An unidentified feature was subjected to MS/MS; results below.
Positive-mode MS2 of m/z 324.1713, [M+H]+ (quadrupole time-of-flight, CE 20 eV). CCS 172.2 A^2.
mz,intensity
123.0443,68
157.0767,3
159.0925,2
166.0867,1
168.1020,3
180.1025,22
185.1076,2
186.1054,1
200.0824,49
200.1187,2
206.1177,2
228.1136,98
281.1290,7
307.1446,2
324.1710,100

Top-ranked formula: C19H21N3O2
Structure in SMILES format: CCc1ccc(C(=O)N2CCCN(c3ccccc3C#N)CC2)o1
